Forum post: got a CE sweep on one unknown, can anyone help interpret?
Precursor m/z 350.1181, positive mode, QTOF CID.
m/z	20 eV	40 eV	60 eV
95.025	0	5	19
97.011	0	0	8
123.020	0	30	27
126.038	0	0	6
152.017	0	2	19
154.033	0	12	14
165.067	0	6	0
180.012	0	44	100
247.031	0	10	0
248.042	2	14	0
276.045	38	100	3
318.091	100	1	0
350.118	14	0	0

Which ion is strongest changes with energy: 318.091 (C15H16N3O3S+) at the low end, 180.012 (C8H6NO2S+) at the high end.
adduct: [M+H]+
fragments: 318.091 C15H16N3O3S+, 276.045 C12H10N3O3S+, 180.012 C8H6NO2S+, 154.033 C7H8NOS+, 152.017 C7H6NOS+, 123.020 C5H3N2O2+, 95.025 C4H3N2O+
formula: C16H19N3O4S
smiles: CCCn1nc(C(=O)Nc2sc(C)c(C)c2C(=O)OC)ccc1=O
